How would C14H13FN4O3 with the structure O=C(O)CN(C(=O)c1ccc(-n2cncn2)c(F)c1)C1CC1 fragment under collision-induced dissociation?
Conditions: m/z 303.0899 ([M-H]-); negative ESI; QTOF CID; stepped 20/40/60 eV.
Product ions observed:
strong (>30%): 115.030 142.041 [C8H4N3-] 162.047 [C8H5FN3-] 211.099 [C12H11N4-] 231.105 [C12H12FN4-] 239.093 [C13H11N4O-] 259.099 [C13H12FN4O-] 303.089 [C14H12FN4O3-]
medium (5-30%): 96.046 [C5H6NO-] 154.054 163.031 169.077 176.063 184.088 202.042 [C10H5FN3O-] 204.057 [C10H7FN3O-] 204.094 212.082 [C12H10N3O-] 229.090 [C12H10FN4-] 257.084 [C13H10FN4O-]
